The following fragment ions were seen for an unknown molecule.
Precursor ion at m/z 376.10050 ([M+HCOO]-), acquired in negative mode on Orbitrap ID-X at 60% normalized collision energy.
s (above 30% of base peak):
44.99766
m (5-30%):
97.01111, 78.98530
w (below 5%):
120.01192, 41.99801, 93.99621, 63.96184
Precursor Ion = C14H22N3O5S2-
Fragments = 97.01111 C5H5S-; 78.98530 CH3O2S-
Formula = C13H21N3O3S2
Rdbe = 5
Groups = amide, tertiary amine, sulfonamide, piperazine, thiophene
Smiles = Cc1csc(C(=O)NCCN2CCN(S(C)(=O)=O)CC2)c1
